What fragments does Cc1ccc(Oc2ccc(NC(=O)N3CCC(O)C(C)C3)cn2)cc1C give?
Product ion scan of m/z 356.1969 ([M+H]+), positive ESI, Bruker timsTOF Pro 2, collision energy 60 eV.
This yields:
DOMINANT (>30%)	77.0393 [C6H5+], 79.0549 [C6H7+], 103.0550 [C8H7+], 105.0705 [C8H9+], 241.0979 [C14H13N2O2+]
INTERMEDIATE (5-30%)	91.0548 [C7H7+], 137.0355 [C6H5N2O2+], 198.0807 [C12H10N2O+]
CCS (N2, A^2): 199.1
